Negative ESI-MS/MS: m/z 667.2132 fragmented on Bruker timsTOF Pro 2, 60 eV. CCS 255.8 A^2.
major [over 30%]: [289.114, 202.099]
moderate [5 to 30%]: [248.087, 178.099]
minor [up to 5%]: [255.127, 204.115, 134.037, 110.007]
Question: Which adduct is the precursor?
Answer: [2M-H]-
Question: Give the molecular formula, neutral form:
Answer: C15H18N4O3S
Question: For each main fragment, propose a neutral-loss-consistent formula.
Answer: 289.114 C14H17N4OS-; 178.099 C9H12N3O-
Question: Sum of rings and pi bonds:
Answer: 9
Question: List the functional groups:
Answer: carboxylic acid; amide; pyrazole; thiazole
Question: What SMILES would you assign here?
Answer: O=C(O)c1csc(CCNC(=O)c2ccnn2C2CCCC2)n1
Question: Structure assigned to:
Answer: 2-{2-[(1-cyclopentyl-1H-pyrazol-5-yl)formamido]ethyl}-1,3-thiazole-4-carboxylic acid
